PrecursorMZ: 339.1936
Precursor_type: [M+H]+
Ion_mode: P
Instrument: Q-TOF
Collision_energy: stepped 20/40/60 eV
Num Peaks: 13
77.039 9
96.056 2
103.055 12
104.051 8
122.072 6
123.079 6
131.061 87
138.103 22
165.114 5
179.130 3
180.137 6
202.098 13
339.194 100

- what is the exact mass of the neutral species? 338.1855
- Report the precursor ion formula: C18H23N6O+
- Main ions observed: 202.098 C11H12N3O+; 138.103 C7H12N3+; 131.061 C8H7N2+; 122.072 C6H8N3+; 77.039 C6H5+
- Any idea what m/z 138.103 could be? C7H12N3+
- Name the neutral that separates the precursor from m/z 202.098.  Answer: C7H11N3
- Indicative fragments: 77.039 = phenyl
- Determine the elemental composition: C18H22N6O
- Number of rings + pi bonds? 11
- Key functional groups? amide, benzene ring, pyrazole
- Translate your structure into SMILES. CC(C)c1nnc2n1CCN(C(=O)Cn1ncc3ccccc31)C2C
- Exam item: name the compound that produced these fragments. 2-(1H-indazol-1-yl)-1-[8-methyl-3-(propan-2-yl)-5H,6H,7H,8H-[1,2,4]triazolo[4,3-a]pyrazin-7-yl]ethan-1-one
